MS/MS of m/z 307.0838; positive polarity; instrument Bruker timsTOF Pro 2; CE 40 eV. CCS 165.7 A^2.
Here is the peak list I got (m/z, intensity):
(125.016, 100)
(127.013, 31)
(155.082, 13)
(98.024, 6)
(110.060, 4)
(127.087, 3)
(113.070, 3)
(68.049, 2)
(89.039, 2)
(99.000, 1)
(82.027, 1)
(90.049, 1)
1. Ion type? [M+H]+
2. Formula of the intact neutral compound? C15H15ClN2O3
3. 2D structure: O=C1CC(N(C(=O)Cc2ccccc2Cl)C2CC2)C(=O)N1
